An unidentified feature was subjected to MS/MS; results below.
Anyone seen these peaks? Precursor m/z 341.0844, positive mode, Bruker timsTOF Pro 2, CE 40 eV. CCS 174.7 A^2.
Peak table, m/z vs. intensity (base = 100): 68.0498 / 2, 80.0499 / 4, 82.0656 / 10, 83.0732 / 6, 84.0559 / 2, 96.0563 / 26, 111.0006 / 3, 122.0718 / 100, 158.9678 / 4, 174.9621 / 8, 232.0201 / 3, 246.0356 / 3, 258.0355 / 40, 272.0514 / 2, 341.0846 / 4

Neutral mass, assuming [M+H]+: 341.0844 - 1.0073 = 340.0771 Da.
Within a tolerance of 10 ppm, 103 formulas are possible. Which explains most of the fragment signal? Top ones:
C8H12F3N8O2P -0.5 ppm, 100%
C12H16N6O2S2 -1.4 ppm, 100%
C9H14F2N6O4S +1.7 ppm, 100%
C11H20N2O6S2 +2.5 ppm, 100%
C14H17ClN4O2S +3.1 ppm, 100%
Spectrum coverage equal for C14H17ClN4O2S and C12H16N6O2S2. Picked C14H17ClN4O2S, +3.1 ppm, RDBE 8.
Peak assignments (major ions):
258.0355 C11H13ClNO2S+, loss of C3H5N3
232.0201 C9H11ClNO2S+, loss of C5H7N3
174.9621 C6H4ClO2S+, loss of C8H14N4
158.9678 C6H4ClOS+, loss of C8H14N4O
122.0718 C6H8N3+, loss of C8H10ClNO2S
96.0563 C4H6N3+, loss of C10H12ClNO2S
83.0732 C5H9N+, loss of C9H9ClN3O2S
82.0656 C5H8N+, loss of C9H10ClN3O2S
Fragments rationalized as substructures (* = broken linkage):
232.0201 *C(*)NCCS(=O)(=O)c1ccc(Cl)cc1
174.9621 *S(=O)(=O)c1ccc(Cl)cc1
122.0718 *C1CCc2ncnn2C1
Everything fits O=S(=O)(CCNC1CCc2ncnn2C1)c1ccc(Cl)cc1, a C14H17ClN4O2S molecule.
